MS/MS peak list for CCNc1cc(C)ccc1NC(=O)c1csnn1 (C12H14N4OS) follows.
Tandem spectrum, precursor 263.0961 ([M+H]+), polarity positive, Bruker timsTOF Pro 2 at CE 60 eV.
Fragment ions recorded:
77.039=52% "C6H5+"
84.975=100%
93.058=46%
106.066=63% "C7H8N+"
108.081=48% "C7H10N+"
121.077=89% "C7H9N2+"
122.084=52% "C7H10N2+"
145.077=68% "C9H9N2+"
